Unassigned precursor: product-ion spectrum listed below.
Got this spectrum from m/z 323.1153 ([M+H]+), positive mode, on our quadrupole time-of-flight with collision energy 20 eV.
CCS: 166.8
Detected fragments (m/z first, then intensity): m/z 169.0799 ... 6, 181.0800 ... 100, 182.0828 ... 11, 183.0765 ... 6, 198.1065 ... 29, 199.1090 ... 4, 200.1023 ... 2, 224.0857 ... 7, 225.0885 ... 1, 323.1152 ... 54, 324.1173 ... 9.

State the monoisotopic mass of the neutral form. 322.1075
State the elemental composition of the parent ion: C12H18F3N4OS+
Note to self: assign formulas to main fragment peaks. 224.0857 C10H14N3OS+, 169.0799 C8H13N2S+
m/z 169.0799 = C8H13N2S+
Which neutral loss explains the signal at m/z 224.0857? C2H4F3N
Predicted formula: C12H17F3N4OS
Rings/DBs: 5
Notes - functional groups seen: aniline nitrogen, urea, pyrrolidine, thiazole, trifluoromethyl
Output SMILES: O=C(NCCc1csc(N2CCCC2)n1)NCC(F)(F)F
Title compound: 1-{2-[2-(pyrrolidin-1-yl)-1,3-thiazol-4-yl]ethyl}-3-(2,2,2-trifluoroethyl)urea
